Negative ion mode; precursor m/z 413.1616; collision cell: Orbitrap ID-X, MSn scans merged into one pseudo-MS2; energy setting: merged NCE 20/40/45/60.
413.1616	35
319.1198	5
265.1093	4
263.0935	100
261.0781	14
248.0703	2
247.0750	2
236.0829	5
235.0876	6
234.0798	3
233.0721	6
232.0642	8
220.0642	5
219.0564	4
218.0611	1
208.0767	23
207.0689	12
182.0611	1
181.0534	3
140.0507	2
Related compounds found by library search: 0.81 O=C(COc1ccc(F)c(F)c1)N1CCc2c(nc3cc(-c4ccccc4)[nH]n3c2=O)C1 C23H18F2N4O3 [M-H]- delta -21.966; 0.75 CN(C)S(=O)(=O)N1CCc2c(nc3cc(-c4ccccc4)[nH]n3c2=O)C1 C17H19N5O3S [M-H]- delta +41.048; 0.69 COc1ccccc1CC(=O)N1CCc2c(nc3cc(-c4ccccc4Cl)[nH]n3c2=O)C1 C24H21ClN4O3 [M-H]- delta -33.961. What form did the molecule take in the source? [M-H]-. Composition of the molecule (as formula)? C24H22N4O3. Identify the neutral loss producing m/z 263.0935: C9H10O2. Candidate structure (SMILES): CC(Oc1ccccc1)C(=O)N1CCc2c(nc3cc(-c4ccccc4)[nH]n3c2=O)C1. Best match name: 6-(2-phenoxypropanoyl)-2-phenyl-5,6,7,8-tetrahydropyrazolo[1,5-a]pyrido[3,4-d]pyrimidin-9(1H)-one.
